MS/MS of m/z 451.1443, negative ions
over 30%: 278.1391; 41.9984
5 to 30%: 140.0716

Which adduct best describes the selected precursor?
[M+Cl]-
Enter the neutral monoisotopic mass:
416.1748
What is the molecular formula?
C22H25FN2O5
Proposed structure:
C(=O)(Nc1ccc(F)cc1)OC1CCCC(NC(=O)c2ccc(OC)cc2OC)C1
Which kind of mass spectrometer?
Orbitrap ID-X, MSn scans merged into one pseudo-MS2
CE:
NCE 15/20/40/60 merged
